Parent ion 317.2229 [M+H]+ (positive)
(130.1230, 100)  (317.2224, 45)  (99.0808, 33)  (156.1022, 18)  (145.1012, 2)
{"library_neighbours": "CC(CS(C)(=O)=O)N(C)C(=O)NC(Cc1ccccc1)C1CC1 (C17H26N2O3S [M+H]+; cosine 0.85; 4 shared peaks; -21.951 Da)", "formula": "C19H28N2O2", "smiles": "c12ccccc1CC(CCNC(=O)N(C)CC1CCOCC1)C2", "instrument": "Bruker timsTOF Pro 2", "collision_energy": "20 eV", "ccs": "259.9"}
